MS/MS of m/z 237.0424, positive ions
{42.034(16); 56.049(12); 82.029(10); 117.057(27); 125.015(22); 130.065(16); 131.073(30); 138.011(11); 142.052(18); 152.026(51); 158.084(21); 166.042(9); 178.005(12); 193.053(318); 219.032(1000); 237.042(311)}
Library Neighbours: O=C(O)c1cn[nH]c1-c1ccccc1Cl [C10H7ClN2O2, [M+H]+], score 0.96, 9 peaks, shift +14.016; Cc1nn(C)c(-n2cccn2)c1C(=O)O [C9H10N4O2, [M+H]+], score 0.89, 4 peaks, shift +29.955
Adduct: [M+H]+
Candidate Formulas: C11H9ClN2O2 (-0.6 ppm), C8H12O6S (-1.4 ppm), C9H5FN4O3 (+2.4 ppm), C6H10Cl2N6 (+3.1 ppm); 12 CHNOPSFCl formulas within 5 ppm
Formula: C11H9ClN2O2
Precursor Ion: C11H10ClN2O2+
Diagnostic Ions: 125.015 = chlorobenzyl
Groups: carboxylic acid; benzene ring; pyrazole; aryl chloride
Smiles: Cn1cc(C(=O)O)c(-c2ccccc2Cl)n1
Name: 3-(2-chlorophenyl)-1-methyl-1H-pyrazole-4-carboxylic acid
Instrument: Orbitrap ID-X
Collision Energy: NCE 30
